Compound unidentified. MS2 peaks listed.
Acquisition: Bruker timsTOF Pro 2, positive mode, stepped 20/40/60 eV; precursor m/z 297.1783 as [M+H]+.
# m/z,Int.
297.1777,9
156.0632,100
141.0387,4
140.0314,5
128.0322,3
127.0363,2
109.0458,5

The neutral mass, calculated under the [M+H]+ assumption, is 297.1783 - 1.0073 = 296.1710 Da.
Got 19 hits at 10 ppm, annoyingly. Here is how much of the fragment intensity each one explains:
C11H20N8O2 +0.3 ppm, 92%
C11H28N4OS2 +1.9 ppm, 92%
C16H22F2N2O +3.4 ppm, 100%
C10H24N4O6 +4.9 ppm, 95%
C11H25FN4O2S +9.4 ppm, 93%
Most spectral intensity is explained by C16H22F2N2O; it sits at +3.4 ppm with RDBE 6.
Major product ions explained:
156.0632 C8H8F2N+, loss of C8H15NO
141.0387 C7H5F2N+, loss of C9H18NO
140.0314 C7H4F2N+, loss of C9H19NO
Bond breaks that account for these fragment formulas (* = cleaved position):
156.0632 *CN(C)c1c(F)cccc1F
141.0387 *N(C)c1c(F)cccc1F
140.0314 *N(C)c1c(F)cccc1F
Taken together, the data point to N-cycloheptyl-2-[(2,6-difluorophenyl)(methyl)amino]acetamide (C16H22F2N2O; O=C(CN(C)c1c(F)cccc1F)NC1CCCCCC1).
